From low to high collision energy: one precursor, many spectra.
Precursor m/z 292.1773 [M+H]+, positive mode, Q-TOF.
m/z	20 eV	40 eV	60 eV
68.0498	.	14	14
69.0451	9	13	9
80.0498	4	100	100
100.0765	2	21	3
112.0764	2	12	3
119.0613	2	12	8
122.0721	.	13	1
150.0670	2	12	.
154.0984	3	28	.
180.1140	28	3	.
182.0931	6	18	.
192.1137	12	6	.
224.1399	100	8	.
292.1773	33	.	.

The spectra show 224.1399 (C11H18N3O2+) as the strongest signal at low energy, with 80.0498 (C5H6N+) taking its place at high energy.
- Label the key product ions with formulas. 224.1399 C11H18N3O2+; 192.1137 C10H14N3O+; 182.0931 C8H12N3O2+; 180.1140 C9H14N3O+; 154.0984 C7H12N3O+; 150.0670 C7H8N3O+; 122.0721 C6H8N3+; 119.0613 C7H7N2+
- Proposed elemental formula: C14H21N5O2
- Proposed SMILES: COC1CC(c2ncc[nH]2)N(Cc2nc(C(C)C)no2)C1
